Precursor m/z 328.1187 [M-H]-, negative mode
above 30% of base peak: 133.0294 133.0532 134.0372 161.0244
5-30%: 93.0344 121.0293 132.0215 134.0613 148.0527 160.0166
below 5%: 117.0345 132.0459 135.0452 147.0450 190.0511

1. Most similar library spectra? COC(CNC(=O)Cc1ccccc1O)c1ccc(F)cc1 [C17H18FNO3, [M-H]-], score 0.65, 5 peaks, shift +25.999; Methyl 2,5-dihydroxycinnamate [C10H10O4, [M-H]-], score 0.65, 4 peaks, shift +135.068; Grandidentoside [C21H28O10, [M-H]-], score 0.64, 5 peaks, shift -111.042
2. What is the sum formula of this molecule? C18H19NO5
3. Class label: Hydroxycinnamic acids and derivatives
4. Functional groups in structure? amide, phenol, alcohol, methoxy, benzene ring
5. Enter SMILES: COc1cc(C=CC(=O)NCC(O)c2ccc(O)cc2)ccc1O
6. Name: N-Feruloyloctopamine
7. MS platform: Orbitrap ID-X
8. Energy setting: NCE 60%
